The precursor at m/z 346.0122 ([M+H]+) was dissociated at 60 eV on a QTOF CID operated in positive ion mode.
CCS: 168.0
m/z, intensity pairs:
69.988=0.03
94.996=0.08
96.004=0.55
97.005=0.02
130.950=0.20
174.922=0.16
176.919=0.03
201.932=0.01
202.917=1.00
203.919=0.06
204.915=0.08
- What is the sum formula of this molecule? C13H16BrNO3S
- Resolved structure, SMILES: Brc1cc(C(=O)N2CCOCC23CCOC3)sc1C
